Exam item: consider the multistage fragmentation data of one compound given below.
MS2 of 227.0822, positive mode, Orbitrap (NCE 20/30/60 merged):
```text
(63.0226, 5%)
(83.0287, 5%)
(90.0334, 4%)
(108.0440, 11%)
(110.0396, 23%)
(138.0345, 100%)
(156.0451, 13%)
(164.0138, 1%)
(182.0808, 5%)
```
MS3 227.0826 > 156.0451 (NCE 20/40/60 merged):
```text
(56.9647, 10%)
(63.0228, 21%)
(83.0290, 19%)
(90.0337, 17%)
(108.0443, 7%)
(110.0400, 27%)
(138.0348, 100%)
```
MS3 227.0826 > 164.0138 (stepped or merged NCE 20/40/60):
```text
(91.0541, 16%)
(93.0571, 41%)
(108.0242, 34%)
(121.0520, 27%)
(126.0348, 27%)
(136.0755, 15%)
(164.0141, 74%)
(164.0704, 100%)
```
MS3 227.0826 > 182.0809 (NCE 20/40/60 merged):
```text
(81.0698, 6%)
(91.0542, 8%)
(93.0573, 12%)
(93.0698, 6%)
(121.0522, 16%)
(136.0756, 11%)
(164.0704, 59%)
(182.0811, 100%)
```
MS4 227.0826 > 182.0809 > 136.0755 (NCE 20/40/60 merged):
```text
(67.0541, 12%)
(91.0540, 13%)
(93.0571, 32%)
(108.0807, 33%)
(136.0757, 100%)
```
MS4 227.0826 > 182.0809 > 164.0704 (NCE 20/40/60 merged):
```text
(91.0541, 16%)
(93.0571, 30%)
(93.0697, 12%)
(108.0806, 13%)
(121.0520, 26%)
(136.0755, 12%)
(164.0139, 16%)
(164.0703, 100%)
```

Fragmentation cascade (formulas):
C10H12FN2O3+ -(C3H5NO)-> C7H7FNO2+
C10H12FN2O3+ -(C2H9NO)-> C8H3FNO2+
C10H12FN2O3+ -(CFN)-> C9H12NO3+ -(CH2O2)-> C8H10NO+
C10H12FN2O3+ -(CFN)-> C9H12NO3+ -(H2O)-> C9H10NO2+
{"adduct": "[M+H]+", "formula": "C10H11FN2O3", "smiles": "CCNC(=O)Nc1cccc(F)c1C(=O)O"}
